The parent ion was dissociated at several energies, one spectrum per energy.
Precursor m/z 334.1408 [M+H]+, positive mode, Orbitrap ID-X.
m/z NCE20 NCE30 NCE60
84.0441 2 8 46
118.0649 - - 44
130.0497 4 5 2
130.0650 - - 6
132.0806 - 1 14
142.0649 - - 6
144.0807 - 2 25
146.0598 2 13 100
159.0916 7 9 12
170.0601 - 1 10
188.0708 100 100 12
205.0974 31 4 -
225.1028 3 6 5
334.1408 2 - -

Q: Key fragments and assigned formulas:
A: 205.0974 C11H13N2O2+, 188.0708 C11H10NO2+, 170.0601 C11H8NO+, 159.0916 C10H11N2+, 144.0807 C10H10N+, 132.0806 C9H10N+, 118.0649 C8H8N+, 84.0441 C4H6NO+
Q: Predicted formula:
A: C16H19N3O5
Q: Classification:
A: Amino acids, peptides, and analogues
Q: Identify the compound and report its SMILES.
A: C(=O)(O)C(Cc1c[nH]c2ccccc12)NC(=O)CCC(N)C(=O)O
Q: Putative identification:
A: Bestim
